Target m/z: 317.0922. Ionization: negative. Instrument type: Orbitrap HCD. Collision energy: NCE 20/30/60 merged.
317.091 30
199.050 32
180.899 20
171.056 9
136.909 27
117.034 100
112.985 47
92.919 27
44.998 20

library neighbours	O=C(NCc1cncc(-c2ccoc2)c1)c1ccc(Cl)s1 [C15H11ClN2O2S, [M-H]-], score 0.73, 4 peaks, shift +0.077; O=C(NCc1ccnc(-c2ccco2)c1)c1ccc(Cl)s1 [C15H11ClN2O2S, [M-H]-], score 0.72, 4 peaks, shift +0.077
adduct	[M-H]-
neutral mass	318.1004
formula	C19H14N2O3
fragments	199.050 C11H7N2O2-; 171.056 C10H7N2O-; 117.034 C8H5O-
rdbe	14
smiles	O=C(NCc1cncc(-c2ccoc2)c1)c1cc2ccccc2o1
